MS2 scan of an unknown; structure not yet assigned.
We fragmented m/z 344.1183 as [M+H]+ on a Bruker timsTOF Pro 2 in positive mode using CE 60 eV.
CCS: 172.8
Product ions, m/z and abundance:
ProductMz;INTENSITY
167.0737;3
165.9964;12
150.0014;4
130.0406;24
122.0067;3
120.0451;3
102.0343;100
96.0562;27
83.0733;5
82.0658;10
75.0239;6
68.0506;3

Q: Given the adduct [M+H]+, what is the neutral mass? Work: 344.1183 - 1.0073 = 343.1110 Da.
Exam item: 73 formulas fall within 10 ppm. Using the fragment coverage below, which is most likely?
C16H17N5O2S +2.1 ppm, 100%
C13H15F2N5O4 +5.3 ppm, 100%
C15H21NO6S +6.0 ppm, 100%
Although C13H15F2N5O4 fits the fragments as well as C16H17N5O2S does, the formula is C16H17N5O2S (+2.1 ppm, RDBE 11).
Observed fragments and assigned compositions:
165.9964 C7H4NO2S+, loss of C9H14N4
130.0406 C7H4N3+, loss of C9H14N2O2S
102.0343 C7H4N+, loss of C9H14N4O2S
96.0562 C4H6N3+, loss of C12H12N2O2S
83.0733 C5H9N+, loss of C11H9N4O2S
82.0658 C5H8N+, loss of C11H10N4O2S
75.0239 C6H3+, loss of C10H15N5O2S
The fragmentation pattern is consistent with c1ccc(C#N)c(S(=O)(=O)N2CCC(Nc3cccnn3)CC2)c1, formula C16H17N5O2S.
